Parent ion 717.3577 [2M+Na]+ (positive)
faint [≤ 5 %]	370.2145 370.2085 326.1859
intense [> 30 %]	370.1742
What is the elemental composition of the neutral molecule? C18H25N3O4
Product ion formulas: 370.1742 C18H25N3NaO4+
MS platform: Bruker timsTOF Pro 2
CE: 20 eV
CCS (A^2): 273.8
